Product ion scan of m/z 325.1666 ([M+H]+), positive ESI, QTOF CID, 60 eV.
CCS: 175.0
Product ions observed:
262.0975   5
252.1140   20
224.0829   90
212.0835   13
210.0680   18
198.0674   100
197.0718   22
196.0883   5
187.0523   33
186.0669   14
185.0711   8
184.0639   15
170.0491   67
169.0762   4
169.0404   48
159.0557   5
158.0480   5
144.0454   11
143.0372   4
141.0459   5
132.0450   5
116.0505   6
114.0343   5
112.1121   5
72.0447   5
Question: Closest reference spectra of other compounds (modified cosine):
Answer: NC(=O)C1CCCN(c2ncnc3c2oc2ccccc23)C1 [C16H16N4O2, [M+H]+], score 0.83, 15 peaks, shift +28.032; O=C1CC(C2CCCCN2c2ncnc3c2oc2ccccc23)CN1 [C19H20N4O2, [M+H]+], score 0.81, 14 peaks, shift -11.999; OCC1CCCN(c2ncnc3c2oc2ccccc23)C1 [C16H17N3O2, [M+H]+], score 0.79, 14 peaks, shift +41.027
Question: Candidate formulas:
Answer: C11H20N10S (0.0 ppm), C9H22FN8O2P (+1.8 ppm), C18H20N4O2 (+2.2 ppm), C11H25N4O5P (+9.5 ppm); 34 CHNOPSFCl formulas within 10 ppm
Question: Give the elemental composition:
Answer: C18H20N4O2
Question: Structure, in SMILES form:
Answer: C1(C(=O)N(C)C)CCN(c2ncnc3c2oc2ccccc23)CC1
